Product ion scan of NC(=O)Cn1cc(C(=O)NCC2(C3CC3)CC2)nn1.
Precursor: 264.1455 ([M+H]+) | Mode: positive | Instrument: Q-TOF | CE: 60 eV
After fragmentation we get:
77.0396 [47] (C6H5+)
79.0551 [49] (C6H7+)
80.0144 [34]
80.0506 [100] (C5H6N+)
81.0585 [27] (C5H7N+)
82.0293 [19]
82.0663 [25] (C5H8N+)
91.0545 [22] (C7H7+)
93.0596 [35] (C6H7N+)
94.0659 [47] (C6H8N+)
96.0451 [19] (C5H6NO+)
97.0401 [21]
106.0658 [37] (C7H8N+)
115.0543 [19]
118.0666 [21] (C8H8N+)
133.0772 [37]
Collision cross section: 162.8
